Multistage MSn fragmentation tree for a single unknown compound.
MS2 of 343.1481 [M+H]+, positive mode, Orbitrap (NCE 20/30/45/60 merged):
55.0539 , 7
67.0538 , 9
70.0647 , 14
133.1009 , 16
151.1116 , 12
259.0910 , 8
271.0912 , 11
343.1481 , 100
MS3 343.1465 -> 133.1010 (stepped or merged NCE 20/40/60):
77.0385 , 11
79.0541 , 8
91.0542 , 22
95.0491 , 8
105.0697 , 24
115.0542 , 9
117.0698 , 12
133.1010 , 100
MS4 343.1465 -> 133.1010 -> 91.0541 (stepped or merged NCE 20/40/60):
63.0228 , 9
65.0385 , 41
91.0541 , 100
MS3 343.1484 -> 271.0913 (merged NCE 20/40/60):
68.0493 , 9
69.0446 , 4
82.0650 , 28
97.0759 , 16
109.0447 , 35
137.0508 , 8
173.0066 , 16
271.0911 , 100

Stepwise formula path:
C16H24FN2O3S+ -(C4H8O)-> C12H16FN2O2S+
Give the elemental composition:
C16H23FN2O3S
Best-matching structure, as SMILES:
Cc1cc(F)ccc1S(=O)(=O)NC1CCN(C2CCOCC2)C1
